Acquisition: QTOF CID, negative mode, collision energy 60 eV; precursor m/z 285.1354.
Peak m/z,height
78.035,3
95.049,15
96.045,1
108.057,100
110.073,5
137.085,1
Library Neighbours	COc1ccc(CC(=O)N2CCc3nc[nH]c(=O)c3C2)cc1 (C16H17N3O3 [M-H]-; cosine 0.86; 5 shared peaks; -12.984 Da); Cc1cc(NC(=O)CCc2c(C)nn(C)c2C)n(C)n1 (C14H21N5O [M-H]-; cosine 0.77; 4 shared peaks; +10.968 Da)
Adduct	[M-H]-
Neutral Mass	286.1430
Candidate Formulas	C15H26OS2 (+0.6 ppm), C15H18N4O2 (-1.0 ppm), C15H23FO2S (+8.4 ppm); 24 CHNOPSFCl formulas within 10 ppm
Formula	C15H18N4O2
Precursor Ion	C15H17N4O2-
Fragments	110.073 C5H8N3-; 108.057 C5H6N3-
Smiles	Cc1n[nH]c(C(C)N2Cc3ccccc3C(C(=O)O)C2)n1
